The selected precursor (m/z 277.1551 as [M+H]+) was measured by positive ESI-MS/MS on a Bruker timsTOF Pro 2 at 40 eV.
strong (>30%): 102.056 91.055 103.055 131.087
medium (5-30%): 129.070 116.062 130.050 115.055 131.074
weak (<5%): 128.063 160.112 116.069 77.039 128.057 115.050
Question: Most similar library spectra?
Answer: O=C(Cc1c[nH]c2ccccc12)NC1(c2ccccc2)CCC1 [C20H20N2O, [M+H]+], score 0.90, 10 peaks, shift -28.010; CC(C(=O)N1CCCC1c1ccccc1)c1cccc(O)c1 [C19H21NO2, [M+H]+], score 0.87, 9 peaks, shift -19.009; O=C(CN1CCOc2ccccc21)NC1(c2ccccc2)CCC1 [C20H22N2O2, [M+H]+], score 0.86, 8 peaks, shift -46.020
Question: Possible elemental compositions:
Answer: C8H20N8OS (-0.9 ppm), C15H20N2O3 (+1.6 ppm), C13H22F2N2S (+2.3 ppm), C14H25ClO3 (-5.1 ppm), C15H23ClF2 (+7.9 ppm); 13 CHNOPSFCl formulas within 10 ppm
Question: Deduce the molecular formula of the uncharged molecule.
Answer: C15H20N2O3
Question: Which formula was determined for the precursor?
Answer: C15H21N2O3+
Question: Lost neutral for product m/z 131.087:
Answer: C5H10N2O3
Question: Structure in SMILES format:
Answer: COC(=O)N(C)CC(=O)NCC1(c2ccccc2)CC1
Question: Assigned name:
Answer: methyl N-methyl-N-({[(1-phenylcyclopropyl)methyl]carbamoyl}methyl)carbamate
